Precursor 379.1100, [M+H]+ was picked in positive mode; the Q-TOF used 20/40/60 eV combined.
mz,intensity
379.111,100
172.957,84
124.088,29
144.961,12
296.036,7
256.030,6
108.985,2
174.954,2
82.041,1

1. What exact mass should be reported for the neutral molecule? 378.1014
2. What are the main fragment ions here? 256.030 C12H12Cl2NO+, 172.957 C7H3Cl2O+, 144.961 C6H3Cl2+, 124.088 C6H10N3+
3. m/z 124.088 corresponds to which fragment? C6H10N3+
4. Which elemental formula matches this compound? C18H20Cl2N4O
5. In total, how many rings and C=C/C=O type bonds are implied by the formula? 10
6. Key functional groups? amide, benzene ring, piperidine, aryl chloride
7. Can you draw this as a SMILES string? O=C(c1cc(Cl)ccc1Cl)N1CCCCC1c1nnc2n1CCCC2
